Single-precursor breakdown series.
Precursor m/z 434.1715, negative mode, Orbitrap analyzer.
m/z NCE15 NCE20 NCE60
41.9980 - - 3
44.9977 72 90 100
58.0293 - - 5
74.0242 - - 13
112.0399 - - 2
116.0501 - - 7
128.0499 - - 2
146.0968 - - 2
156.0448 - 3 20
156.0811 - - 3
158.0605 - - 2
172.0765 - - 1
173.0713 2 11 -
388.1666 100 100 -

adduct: [M+HCOO]-
formula: C23H23N3O3
smiles: O=C1COCC(CC2CN(C(=O)Cn3ccc4ccccc43)c3ccccc32)N1
